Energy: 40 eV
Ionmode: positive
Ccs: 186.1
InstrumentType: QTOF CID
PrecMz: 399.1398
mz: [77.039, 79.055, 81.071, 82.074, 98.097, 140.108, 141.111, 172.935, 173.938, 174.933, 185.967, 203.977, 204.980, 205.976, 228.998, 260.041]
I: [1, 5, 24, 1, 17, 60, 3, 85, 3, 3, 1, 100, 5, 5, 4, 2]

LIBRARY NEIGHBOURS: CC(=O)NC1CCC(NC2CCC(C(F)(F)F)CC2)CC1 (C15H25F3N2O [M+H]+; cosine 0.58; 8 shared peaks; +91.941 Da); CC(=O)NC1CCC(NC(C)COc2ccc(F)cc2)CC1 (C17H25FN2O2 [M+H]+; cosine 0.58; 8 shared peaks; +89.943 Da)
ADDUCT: [M+H]+
NEUTRAL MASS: 398.1317
FORMULA: C17H27BrN4O2
SMILES: CC(C)(C)n1cc(Br)c(C(=O)N(C)C2CCC(NC(C)=O)CC2)n1
